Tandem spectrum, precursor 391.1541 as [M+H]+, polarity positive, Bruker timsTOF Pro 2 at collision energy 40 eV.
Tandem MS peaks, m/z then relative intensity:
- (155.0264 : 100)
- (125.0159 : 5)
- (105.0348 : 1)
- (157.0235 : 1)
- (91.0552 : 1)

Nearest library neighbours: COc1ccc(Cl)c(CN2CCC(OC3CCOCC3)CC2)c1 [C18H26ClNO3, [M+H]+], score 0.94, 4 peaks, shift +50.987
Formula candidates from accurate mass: C10H25ClFN8O3P (+2.2 ppm), C19H23ClN4O3 (+2.4 ppm), C12H26N2O12 (-4.5 ppm), C12H19F5N6O3 (+7.5 ppm), C11H24ClFN6O6 (+9.8 ppm); 134 CHNOPSFCl formulas within 10 ppm
Candidate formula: C19H23ClN4O3
Functional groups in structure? amide; methoxy; tertiary amine; benzene ring; piperidine; pyrazole; aryl chloride
Which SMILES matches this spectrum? C1CN(Cc2ccc(Cl)c(OC)c2)CCC12Cn1nc(C(N)=O)cc1CO2
